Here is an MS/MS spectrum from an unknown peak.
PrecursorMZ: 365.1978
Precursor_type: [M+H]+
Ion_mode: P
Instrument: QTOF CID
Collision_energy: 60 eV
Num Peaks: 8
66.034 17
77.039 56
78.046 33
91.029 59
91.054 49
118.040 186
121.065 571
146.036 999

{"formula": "C21H24N4O2", "smiles": "COc1ccc(C2(CNC(=O)c3cnn4cccnc34)CCCCC2)cc1"}
